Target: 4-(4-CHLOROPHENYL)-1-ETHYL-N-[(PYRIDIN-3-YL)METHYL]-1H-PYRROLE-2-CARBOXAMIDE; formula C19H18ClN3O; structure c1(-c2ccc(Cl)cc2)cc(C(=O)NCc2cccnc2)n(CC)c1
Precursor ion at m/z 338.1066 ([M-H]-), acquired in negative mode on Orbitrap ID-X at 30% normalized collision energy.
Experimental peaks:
338.1053 18 C19H17ClN3O- / 310.0741 100 C17H13ClN3O- / 176.0263 90 / 133.0400 12 C7H5N2O- / 103.0295 15
